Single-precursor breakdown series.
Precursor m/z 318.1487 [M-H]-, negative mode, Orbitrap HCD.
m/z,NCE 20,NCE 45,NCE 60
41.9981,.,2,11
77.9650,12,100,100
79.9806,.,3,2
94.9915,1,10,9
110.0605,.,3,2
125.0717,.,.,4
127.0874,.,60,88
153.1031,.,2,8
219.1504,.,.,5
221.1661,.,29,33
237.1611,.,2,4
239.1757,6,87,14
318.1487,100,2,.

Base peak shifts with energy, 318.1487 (C13H24N3O4S-) first, then 77.9650 (NO2S-) at the top of the ramp.
Fragments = 239.1757 C13H23N2O2-, 221.1661 C13H21N2O-, 127.0874 C6H11N2O-, 77.9650 NO2S-, 41.9981 CNO-
Formula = C13H25N3O4S
Smiles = NS(=O)(=O)N1CCC(C(=O)NC2CCC(CO)CC2)CC1
